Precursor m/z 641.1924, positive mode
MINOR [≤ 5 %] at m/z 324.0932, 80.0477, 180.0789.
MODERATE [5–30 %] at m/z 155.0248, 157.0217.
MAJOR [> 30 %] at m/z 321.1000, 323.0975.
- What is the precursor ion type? [2M+H]+
- neutral_monoisotopic_mass: 320.0928
- What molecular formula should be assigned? C16H17ClN2O3
- Major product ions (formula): 321.1000 C16H18ClN2O3+
- Top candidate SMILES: COc1ccc(Cl)cc1CN(C)C(=O)c1ccn(C)c(=O)c1
- Which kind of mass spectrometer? Bruker timsTOF Pro 2
- Collision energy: 40 eV
- CCS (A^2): 236.3
